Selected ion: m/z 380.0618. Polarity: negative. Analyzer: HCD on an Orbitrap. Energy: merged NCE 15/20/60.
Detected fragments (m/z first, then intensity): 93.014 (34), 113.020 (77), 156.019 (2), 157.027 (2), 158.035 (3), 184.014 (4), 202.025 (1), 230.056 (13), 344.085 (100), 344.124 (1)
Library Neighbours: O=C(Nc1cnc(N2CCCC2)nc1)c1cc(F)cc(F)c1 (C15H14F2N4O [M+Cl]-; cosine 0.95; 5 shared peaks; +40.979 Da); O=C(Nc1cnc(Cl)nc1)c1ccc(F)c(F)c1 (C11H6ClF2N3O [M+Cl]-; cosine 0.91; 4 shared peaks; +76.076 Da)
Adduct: [M+Cl]-
Formula: C17H13F2N3O3
Groups: ester; amide; benzene ring; pyridine; pyrazole; aryl fluoride
Smiles: CCOC(=O)c1cnn2ccc(NC(=O)c3c(F)cccc3F)cc12
